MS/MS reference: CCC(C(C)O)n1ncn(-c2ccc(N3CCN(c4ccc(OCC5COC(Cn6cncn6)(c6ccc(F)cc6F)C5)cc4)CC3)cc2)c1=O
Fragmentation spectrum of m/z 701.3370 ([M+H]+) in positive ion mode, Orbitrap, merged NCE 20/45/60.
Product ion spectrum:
56.0493   11 "C3H6N+", 70.0397   29 "C2H4N3+", 118.0649   12 "C8H8N+", 119.0728   21, 120.0806   17 "C8H10N+", 122.0598   10 "C7H8NO+", 127.0353   100 "C7H5F2+", 136.0756   10 "C8H10NO+", 141.0147   11 "C7H3F2O+", 146.0600   17 "C9H8NO+", 148.0756   45 "C9H10NO+", 153.0511   9 "C9H7F2+", 174.0915   28 "C11H12NO+", 186.0914   10 "C12H12NO+", 199.0993   17, 203.0931   32 "C10H11N4O+", 209.0779   13, 215.0932   9 "C11H11N4O+", 278.1108   11 "C14H14F2N3O+", 344.1462   13
